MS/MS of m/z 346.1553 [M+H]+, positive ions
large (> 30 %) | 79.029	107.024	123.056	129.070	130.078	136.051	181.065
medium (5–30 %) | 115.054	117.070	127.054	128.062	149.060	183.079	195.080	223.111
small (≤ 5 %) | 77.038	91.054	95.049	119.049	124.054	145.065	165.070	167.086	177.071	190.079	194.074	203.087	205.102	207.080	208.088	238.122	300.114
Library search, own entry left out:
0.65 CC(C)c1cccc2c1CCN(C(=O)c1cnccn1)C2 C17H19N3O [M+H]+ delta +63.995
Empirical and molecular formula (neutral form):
C21H19N3O2
Which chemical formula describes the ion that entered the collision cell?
C21H20N3O2+
Please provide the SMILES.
O=C(c1cnccn1)N1CCC(c2cccc(Oc3ccccc3)c2)C1
MS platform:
Bruker timsTOF Pro 2
CE:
40 eV
CCS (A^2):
181.6
